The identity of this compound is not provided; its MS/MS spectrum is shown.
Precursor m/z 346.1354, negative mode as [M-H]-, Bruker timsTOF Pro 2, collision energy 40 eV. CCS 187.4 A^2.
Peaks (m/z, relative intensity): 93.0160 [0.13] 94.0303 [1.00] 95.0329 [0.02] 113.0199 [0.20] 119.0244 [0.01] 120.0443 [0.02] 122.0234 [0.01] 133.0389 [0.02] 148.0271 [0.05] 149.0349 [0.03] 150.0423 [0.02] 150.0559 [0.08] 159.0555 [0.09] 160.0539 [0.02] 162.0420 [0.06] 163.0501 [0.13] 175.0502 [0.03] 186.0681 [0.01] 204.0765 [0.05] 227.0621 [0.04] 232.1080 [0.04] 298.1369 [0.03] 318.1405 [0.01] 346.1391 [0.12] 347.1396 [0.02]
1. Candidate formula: C18H19F2N3O2
2. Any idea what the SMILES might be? CC(c1ccc(F)cc1F)N1CCN(C(=O)c2cccc(=O)[nH]2)CC1
